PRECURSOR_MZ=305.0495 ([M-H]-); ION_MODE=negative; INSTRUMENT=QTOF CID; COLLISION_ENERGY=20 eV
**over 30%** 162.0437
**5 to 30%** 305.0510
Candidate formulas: C13H8F2N4O3 (+1.1 ppm), C15H12ClFN2O2 (-1.2 ppm), C16H15FOS2 (+6.3 ppm); 73 CHNOPSFCl formulas within 10 ppm. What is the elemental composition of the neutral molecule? C15H12ClFN2O2. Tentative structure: O1CC(=O)Nc2ccc(NCc3ccc(F)c(Cl)c3)cc21. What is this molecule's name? 7-{[(3-chloro-4-fluorophenyl)methyl]amino}-3,4-dihydro-2H-1,4-benzoxazin-3-one.
